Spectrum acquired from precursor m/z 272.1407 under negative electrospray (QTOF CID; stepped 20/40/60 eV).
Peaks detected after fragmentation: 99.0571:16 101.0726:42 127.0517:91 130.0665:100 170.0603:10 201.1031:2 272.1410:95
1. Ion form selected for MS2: [M-H]-
2. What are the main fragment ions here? 170.0603 C11H8NO-, 130.0665 C9H8N-, 127.0517 C5H7N2O2-, 101.0726 C4H9N2O-, 99.0571 C4H7N2O-
3. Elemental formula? C15H19N3O2
4. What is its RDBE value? 8
5. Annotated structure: CCNC(=O)CNC(=O)Cn1cc(C)c2ccccc21
